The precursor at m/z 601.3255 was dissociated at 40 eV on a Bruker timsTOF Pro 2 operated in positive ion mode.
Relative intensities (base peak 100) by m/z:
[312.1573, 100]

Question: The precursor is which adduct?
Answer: [2M+Na]+
Question: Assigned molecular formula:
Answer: C17H23NO3
Question: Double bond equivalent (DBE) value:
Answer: 7
